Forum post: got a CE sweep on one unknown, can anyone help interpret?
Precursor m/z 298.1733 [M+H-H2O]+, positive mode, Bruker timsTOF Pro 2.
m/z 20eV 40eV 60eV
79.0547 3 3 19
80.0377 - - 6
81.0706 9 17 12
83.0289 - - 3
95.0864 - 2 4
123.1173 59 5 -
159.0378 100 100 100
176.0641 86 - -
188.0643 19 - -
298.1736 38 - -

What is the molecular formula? C15H23F2N3O2
Proposed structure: Cn1nc(C(=O)NCC2(O)CCC(C)(C)CC2)cc1C(F)F
